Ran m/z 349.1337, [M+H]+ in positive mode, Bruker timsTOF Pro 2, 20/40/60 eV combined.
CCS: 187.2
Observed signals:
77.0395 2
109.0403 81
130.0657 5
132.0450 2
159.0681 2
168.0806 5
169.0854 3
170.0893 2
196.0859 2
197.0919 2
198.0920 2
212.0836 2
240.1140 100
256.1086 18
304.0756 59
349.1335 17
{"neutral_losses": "C2H7N (dimethylamine or ethylamine) to 304.0756", "formula": "C16H20N4O3S", "smiles": "CN(C)S(=O)(=O)c1ccc2c(c1)CCCN2C(=O)c1ccnn1C"}
